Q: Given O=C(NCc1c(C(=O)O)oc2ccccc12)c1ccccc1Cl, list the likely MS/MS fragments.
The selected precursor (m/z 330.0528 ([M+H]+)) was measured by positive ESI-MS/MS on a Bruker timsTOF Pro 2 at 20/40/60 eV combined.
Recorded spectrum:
- big peaks, above 30% of base peak: 111.000	138.995	175.039
- mid-size peaks, 5-30%: 91.055	147.045
- small peaks, below 5%: 75.024	103.055	131.050	330.053
CCS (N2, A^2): 171.3
